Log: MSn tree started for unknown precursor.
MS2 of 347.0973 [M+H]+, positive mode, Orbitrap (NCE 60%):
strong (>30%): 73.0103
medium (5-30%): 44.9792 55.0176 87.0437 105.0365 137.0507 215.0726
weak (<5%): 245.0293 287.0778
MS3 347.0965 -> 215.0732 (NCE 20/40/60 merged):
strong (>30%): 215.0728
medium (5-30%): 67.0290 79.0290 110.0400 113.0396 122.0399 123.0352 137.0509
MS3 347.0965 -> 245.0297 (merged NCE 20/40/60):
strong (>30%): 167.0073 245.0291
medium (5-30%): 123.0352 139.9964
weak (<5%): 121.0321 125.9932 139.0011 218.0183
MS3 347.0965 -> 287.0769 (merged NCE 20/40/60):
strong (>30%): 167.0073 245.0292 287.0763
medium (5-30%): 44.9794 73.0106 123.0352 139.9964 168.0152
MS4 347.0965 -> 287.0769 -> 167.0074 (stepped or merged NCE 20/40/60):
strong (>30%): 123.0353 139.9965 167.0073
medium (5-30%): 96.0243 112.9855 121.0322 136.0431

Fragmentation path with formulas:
C16H16FN4O2S+ -(C5H8O2S)-> C11H8FN4+
C16H16FN4O2S+ -(C5H10O2)-> C11H6FN4S+
C16H16FN4O2S+ -(C2H4O2)-> C14H12FN4S+
1. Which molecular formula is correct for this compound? C16H15FN4O2S
2. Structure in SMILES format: CCC(Sc1ccc2nnc(-c3cccc(F)c3)n2n1)C(=O)OC
